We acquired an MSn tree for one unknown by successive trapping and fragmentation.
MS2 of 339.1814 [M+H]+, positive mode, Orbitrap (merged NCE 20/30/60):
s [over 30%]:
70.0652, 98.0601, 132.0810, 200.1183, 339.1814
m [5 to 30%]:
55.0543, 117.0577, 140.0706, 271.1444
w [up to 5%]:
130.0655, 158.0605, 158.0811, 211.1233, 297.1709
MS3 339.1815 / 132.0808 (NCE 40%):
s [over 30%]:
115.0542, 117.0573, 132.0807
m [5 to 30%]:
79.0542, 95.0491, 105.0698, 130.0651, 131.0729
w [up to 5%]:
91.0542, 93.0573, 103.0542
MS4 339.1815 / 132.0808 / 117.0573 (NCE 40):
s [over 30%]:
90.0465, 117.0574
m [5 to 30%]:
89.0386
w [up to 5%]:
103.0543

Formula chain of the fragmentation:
C19H23N4O2+, minus C10H13N3O2 gives C9H10N+, minus CH3 gives C8H7N+
1. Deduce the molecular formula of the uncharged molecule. C19H22N4O2
2. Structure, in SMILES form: CC(=O)N1CCC(C(=O)N2CC(n3cccn3)Cc3ccccc32)C1
